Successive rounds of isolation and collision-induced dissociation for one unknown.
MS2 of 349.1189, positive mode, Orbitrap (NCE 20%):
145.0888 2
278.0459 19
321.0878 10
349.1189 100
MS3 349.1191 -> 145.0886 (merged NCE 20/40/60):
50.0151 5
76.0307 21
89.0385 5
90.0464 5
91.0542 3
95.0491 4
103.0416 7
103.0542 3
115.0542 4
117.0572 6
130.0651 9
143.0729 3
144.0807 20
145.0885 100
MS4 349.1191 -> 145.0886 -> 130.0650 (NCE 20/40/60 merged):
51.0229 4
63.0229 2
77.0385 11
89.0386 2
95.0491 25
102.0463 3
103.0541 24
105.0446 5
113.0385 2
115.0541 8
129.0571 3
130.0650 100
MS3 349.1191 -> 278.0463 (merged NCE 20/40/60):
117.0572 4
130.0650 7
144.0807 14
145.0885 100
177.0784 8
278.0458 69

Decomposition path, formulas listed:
C15H20F3N2O2S+ -(C5H9F3NO2S)-> C10H11N+ -(CH3)-> C9H8N+
C15H20F3N2O2S+ -(C4H9N)-> C11H11F3NO2S+
{"adduct": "[M+H]+", "formula": "C15H19F3N2O2S", "smiles": "O=S(=O)(c1ccc(N2CCC(N3CCCC3)C2)cc1)C(F)(F)F"}
